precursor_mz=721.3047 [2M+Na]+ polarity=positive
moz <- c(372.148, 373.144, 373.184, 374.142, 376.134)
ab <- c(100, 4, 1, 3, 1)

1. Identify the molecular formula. C16H23N5O2S
2. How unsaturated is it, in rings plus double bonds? 8
3. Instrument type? Bruker timsTOF Pro 2
4. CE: 20 eV
5. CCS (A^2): 250.6
